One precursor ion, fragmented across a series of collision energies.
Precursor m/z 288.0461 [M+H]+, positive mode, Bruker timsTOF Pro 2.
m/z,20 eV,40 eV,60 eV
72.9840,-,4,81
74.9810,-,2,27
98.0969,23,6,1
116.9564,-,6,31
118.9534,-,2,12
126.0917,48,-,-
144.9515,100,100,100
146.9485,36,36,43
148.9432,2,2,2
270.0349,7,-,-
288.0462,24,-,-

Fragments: 144.9515 C5H2ClOS+, 126.0917 C7H12NO+, 116.9564 C4H2ClS+, 98.0969 C6H12N+
Formula: C12H14ClNO3S
Smiles: CC1CCC(C(=O)O)CN1C(=O)c1ccc(Cl)s1
